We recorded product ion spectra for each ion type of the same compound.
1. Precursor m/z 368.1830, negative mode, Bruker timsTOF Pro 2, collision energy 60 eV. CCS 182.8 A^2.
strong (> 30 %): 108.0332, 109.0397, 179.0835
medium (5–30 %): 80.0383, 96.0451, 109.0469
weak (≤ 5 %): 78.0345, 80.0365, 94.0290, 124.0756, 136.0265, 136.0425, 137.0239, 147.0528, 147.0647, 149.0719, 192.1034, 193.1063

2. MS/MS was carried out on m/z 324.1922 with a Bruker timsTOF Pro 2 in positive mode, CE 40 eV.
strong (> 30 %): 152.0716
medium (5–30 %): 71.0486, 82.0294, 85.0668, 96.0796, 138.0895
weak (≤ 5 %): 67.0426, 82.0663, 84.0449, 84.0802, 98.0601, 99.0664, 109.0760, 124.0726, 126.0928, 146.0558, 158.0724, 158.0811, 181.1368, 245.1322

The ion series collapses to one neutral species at 323.1848 from 368.1830 as [M+HCOO]-; 323.1849 from 324.1922 as [M+H]+.
FORMULA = C16H25N3O4
FRAGMENTS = from the [M+HCOO]- precursor, 179.0835 C9H11N2O2-, 109.0397 C5H5N2O-, 108.0332 C5H4N2O-, 96.0451 C5H6NO-, 80.0383 C4H4N2-
SMILES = C(C)(C)c1onc(C)c1C(=O)N1CCCC(O)(CC(=O)NC)C1
NAME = 2-{3-hydroxy-1-[3-methyl-5-(propan-2-yl)-1,2-oxazole-4-carbonyl]piperidin-3-yl}-N-methylacetamide
